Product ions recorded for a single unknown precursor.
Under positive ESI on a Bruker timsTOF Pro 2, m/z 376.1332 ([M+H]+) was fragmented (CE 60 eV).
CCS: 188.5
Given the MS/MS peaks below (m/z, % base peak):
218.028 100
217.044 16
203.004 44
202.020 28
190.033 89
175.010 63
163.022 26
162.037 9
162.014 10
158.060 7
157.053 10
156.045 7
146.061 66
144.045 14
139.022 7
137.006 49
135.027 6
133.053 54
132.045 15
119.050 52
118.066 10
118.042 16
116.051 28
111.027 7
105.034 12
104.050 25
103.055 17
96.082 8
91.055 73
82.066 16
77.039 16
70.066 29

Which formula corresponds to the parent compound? C18H21N3O4S. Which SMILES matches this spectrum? COC(=O)N1CCC(NC(=O)c2csc(-c3ccccc3OC)n2)CC1.
